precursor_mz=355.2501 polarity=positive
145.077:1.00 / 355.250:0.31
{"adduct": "[M+H]+", "formula": "C21H30N4O", "precursor_ion": "C21H31N4O+", "fragments": "145.077 C9H9N2+", "name": "N-[1-({7-methylimidazo[1,2-a]pyridin-3-yl}methyl)piperidin-4-yl]cyclohexanecarboxamide", "smiles": "c1(CN2CCC(NC(=O)C3CCCCC3)CC2)cnc2cc(C)ccn12", "instrument": "Bruker timsTOF Pro 2", "collision_energy": "20 eV", "ccs": "199.4"}
